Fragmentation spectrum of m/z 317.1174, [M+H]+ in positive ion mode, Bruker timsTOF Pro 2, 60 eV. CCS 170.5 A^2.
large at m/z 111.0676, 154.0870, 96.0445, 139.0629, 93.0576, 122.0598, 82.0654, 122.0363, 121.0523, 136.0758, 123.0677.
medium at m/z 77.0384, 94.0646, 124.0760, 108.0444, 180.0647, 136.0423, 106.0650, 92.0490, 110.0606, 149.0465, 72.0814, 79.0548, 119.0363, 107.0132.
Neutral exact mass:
316.1093
Precursor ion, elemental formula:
C13H21N2O5S+
Dominant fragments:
154.0870 C8H12NO2+; 139.0629 C7H9NO2+; 111.0676 C6H9NO+
Fragment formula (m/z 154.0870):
C8H12NO2+
What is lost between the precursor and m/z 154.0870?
C5H9NO3S
Diagnostic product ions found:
77.0384 = phenyl
So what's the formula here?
C13H20N2O5S
double_bond_equivalents:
5
Anyone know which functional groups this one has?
amide; methoxy; sulfonamide; benzene ring
Write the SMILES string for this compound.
CCS(=O)(=O)N(C)CC(=O)Nc1cc(OC)cc(OC)c1
